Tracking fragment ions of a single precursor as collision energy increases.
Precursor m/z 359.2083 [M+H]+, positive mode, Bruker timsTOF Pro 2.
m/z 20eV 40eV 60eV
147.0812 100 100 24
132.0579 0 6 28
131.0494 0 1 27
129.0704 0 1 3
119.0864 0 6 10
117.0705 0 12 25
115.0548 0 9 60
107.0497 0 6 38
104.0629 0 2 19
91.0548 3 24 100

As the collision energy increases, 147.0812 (C10H11O+) gives way to 91.0548 (C7H7+) as the dominant ion.
Fragments	147.0812 C10H11O+, 132.0579 C7H6N3+, 131.0494 C9H7O+, 119.0864 C9H11+, 117.0705 C9H9+, 115.0548 C9H7+, 107.0497 C7H7O+, 104.0629 C8H8+
Formula	C19H26N4O3
Smiles	CCn1c(C2CC(OC)CN2CC=Cc2ccccc2OC)n[nH]c1=O
